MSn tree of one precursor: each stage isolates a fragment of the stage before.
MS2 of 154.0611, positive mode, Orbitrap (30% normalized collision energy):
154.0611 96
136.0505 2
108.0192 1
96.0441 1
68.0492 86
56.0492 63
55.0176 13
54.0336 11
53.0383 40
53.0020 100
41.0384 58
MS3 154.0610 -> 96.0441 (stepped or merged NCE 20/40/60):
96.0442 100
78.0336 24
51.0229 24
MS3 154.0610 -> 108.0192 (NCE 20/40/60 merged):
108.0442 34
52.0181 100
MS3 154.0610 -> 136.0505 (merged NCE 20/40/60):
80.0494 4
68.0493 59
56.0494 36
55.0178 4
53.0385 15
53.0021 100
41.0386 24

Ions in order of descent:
C6H8N3O2+ -(CH2N2O)-> C5H6NO+
C6H8N3O2+ -(C2H6O)-> C4H2N3O+
C6H8N3O2+ -(H2O)-> C6H6N3O+
Question: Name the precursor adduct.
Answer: [M+H]+
Question: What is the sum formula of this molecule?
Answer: C6H7N3O2
Question: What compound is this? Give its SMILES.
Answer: O=C(O)c1cn(C2CC2)nn1
